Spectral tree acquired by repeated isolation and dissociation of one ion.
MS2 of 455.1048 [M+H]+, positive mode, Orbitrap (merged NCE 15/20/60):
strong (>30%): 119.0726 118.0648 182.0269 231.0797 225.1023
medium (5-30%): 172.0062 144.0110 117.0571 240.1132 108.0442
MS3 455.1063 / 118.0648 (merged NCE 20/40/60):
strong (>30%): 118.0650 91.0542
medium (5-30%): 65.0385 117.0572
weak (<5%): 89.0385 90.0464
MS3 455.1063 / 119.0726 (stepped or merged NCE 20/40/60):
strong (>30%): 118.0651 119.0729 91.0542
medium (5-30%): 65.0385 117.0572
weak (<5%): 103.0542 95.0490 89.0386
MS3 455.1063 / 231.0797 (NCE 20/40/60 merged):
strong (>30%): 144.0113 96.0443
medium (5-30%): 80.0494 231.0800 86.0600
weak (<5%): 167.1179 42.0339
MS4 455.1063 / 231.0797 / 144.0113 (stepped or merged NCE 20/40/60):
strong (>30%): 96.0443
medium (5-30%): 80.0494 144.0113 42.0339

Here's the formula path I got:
C18H23N4O6S2+, minus C10H15N3O6S2 gives C8H8N+
C18H23N4O6S2+, minus C10H14N3O6S2 gives C8H9N+
C18H23N4O6S2+, minus C9H8N2O3S gives C9H15N2O3S+, minus C4H9NO gives C5H6NO2S+
- Best-fit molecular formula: C18H22N4O6S2
- Predicted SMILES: c1(S(=O)(=O)N2CCOCC2)cc(C(=O)NS(=O)(=O)N2CCc3ccccc32)n(C)c1
